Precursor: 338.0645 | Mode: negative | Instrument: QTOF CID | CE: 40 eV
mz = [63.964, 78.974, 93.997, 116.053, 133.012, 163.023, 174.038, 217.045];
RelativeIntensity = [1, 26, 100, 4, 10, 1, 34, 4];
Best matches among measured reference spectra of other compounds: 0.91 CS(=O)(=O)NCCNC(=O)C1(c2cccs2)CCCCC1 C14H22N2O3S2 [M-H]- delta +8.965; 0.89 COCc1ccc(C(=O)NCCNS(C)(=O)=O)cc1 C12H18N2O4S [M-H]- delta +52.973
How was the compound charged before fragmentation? [M-H]-
Elemental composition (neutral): C14H17N3O3S2
Fragmentation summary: 217.045 C11H9N2OS-; 174.038 C10H8NS-; 93.997 CH4NO2S-; 78.974 HNO2S-
Which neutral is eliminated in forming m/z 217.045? C3H7NO2S
Identify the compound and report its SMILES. c1ccccc1Cc1nc(C(=O)NCCNS(C)(=O)=O)cs1
